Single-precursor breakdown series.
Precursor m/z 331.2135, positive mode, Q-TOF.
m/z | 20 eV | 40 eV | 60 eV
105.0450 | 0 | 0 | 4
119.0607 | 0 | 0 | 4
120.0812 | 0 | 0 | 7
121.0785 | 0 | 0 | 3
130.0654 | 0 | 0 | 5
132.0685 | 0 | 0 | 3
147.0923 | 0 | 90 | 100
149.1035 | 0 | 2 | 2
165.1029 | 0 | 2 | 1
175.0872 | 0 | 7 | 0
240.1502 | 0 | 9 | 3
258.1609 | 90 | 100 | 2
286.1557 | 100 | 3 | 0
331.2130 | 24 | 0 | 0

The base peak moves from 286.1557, C16H20N3O2+, at the lowest energy to 147.0923, C9H11N2+, at the highest.
Adduct: [M+H]+
Fragments: 286.1557 C16H20N3O2+; 258.1609 C15H20N3O+; 147.0923 C9H11N2+
Formula: C18H26N4O2
Smiles: O=C(NC1(C(=O)NCC)CCCC1)c1cc(N2CCCC2)ccn1
